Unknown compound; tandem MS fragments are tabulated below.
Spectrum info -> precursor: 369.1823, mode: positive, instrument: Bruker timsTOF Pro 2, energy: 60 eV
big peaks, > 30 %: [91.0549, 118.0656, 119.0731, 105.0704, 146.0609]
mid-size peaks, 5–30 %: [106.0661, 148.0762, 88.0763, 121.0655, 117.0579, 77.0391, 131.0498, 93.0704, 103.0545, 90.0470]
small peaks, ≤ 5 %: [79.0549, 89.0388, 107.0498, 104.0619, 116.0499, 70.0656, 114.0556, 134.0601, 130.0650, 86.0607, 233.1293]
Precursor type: [M+H]+
Neutral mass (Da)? 368.1736
Report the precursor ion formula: C21H25N2O4+
Fragmentation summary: 146.0609 C9H8NO+; 119.0731 C8H9N+; 118.0656 C8H8N+; 105.0704 C8H9+; 91.0549 C7H7+
What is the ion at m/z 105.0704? C8H9+
Mass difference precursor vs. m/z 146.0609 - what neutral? C12H17NO3
Which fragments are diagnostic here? 91.0549 = benzyl/tropylium, 77.0391 = phenyl
Write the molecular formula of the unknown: C21H24N2O4
Rings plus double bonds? 11
Which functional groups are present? amide, benzene ring, morpholine
Predicted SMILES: Cc1cccc(OCC(=O)Nc2ccc(CC(=O)N3CCOCC3)cc2)c1
Give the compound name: 2-(3-methylphenoxy)-N-{4-[2-(morpholin-4-yl)-2-oxoethyl]phenyl}acetamide
